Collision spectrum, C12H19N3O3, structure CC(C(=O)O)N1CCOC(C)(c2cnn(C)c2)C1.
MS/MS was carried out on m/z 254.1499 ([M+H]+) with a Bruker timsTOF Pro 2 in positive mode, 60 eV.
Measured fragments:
**S (30-100%)** 80.0503 [C5H6N+],84.0451 [C4H6NO+],94.0656 [C6H8N+],95.0610 [C5H7N2+],99.0683 [C5H9NO+],105.0452 [C6H5N2+],109.0765 [C6H9N2+],119.0611 [C7H7N2+],121.0764 [C7H9N2+],134.0719 [C7H8N3+]
**M (5-30%)** 77.0393,82.0657 [C5H8N+],92.0498 [C6H6N+],93.0574 [C6H7N+],106.0655 [C7H8N+],107.0606 [C6H7N2+],118.0534 [C7H6N2+],120.0594,123.0919 [C7H11N2+],133.0765 [C8H9N2+]
